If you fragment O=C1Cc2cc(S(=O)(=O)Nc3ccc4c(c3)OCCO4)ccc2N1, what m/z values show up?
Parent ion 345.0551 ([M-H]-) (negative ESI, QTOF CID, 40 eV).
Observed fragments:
289.029  100 C13H9N2O4S- / 317.023  77 C14H9N2O5S- / 196.008  73 C8H6NO3S- /
131.038  64 C8H5NO- / 158.061  46 / 132.045  43 C8H6NO- /
147.034  23 / 225.067  18
Ion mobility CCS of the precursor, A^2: 182.0
